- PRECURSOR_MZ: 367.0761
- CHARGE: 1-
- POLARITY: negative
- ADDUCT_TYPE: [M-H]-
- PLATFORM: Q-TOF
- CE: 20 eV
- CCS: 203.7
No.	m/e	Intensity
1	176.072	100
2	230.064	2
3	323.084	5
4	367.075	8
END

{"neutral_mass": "368.0831", "formula": "C19H16N2O4S", "precursor_ion": "C19H15N2O4S-", "fragments": "323.084 C18H15N2O2S-; 176.072 C10H10NO2-", "neutral_losses": "CO2 (carbon dioxide) to 323.084", "smiles": "O=C(O)C1Cc2ccccc2CN1C(=O)Cc1csc(-c2ccoc2)n1", "name": "2-{2-[2-(furan-3-yl)-1,3-thiazol-4-yl]acetyl}-1,2,3,4-tetrahydroisoquinoline-3-carboxylic acid"}
